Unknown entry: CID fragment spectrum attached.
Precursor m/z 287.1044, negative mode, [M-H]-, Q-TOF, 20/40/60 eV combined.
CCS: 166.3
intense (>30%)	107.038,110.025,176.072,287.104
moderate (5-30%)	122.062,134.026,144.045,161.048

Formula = C15H16N2O4
Name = 3-[(furan-3-yl)formamido]-N-(2-methoxyphenyl)propanamide
Smiles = COc1ccccc1NC(=O)CCNC(=O)c1ccoc1
